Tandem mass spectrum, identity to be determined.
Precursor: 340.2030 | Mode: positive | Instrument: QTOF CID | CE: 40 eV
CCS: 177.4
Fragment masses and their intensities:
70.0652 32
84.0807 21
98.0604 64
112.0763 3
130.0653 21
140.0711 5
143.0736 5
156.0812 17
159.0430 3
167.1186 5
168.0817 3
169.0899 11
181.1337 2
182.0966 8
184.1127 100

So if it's [M+H]+, the molecule itself is 340.2030 - 1.0073 = 339.1957 Da.
A 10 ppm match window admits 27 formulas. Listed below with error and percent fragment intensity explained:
C20H25N3O2 +3.1 ppm, 100%
C10H23F2N9O2 +4.3 ppm, 92%
C13H22FN9O +7.6 ppm, 95%
In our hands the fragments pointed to C20H25N3O2: +3.1 ppm, RDBE 10.
Major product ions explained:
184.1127 C13H14N+, loss of C7H12N2O2
130.0653 C9H8N+, loss of C11H18N2O2
98.0604 C5H8NO+, loss of C15H18N2O
84.0807 C5H10N+, loss of C15H16N2O2; tetrahydropyridinium (piperidine type)
70.0652 C4H8N+, loss of C16H18N2O2; pyrrolinium (proline/pyrrolidine immonium)
Output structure O=C(C)N1CCC(C(=O)N2CCCCC2c2cc3ccccc3[nH]2)C1, formula C20H25N3O2.
